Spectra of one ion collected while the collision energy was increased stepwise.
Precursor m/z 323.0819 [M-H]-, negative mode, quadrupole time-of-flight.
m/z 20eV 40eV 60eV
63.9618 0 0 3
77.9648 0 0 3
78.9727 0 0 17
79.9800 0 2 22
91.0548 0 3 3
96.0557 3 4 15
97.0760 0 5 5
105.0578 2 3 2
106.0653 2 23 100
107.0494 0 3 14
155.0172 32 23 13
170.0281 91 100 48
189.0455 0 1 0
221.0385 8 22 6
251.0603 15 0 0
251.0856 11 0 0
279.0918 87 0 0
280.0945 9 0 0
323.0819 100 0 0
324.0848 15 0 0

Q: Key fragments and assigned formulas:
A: 279.0918 C12H15N4O2S-; 251.0603 C10H11N4O2S-; 170.0281 C7H8NO2S-; 155.0172 C7H7O2S-; 107.0494 C7H7O-; 96.0557 C4H6N3-; 79.9800 H2NO2S-; 78.9727 HNO2S-
Q: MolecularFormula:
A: C13H16N4O4S
Q: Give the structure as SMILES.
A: CCn1cc(CNS(=O)(=O)c2cc(C)cc(C(=O)O)c2)nn1
Q: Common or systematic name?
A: 3-{[(1-ethyl-1H-1,2,3-triazol-4-yl)methyl]sulfamoyl}-5-methylbenzoic acid
